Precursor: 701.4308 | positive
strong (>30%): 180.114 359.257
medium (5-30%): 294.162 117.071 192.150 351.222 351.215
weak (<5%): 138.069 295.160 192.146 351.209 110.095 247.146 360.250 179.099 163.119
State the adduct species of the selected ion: [2M+H]+. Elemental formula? C21H26N4O. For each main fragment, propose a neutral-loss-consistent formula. 351.215 C21H27N4O+, 294.162 C18H20N3O+, 192.150 C11H18N3+, 180.114 C9H14N3O+, 117.071 C9H9+. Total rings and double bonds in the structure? 11. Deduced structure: Cn1ccnc1C1C(NCC=Cc2ccccc2)CCC(=O)N1C1CC1. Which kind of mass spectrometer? Bruker timsTOF Pro 2. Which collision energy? 40 eV. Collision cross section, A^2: 261.6.
